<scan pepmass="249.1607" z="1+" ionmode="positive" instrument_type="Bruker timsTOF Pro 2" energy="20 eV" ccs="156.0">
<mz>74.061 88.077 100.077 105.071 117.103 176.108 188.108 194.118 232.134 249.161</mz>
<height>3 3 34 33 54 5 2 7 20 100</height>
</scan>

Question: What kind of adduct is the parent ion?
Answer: [M+H]+
Question: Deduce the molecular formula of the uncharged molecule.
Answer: C14H20N2O2
Question: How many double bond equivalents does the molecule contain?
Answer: 6
Question: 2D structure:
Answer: C1C(CN)OCCN1C(=O)Cc1cccc(C)c1
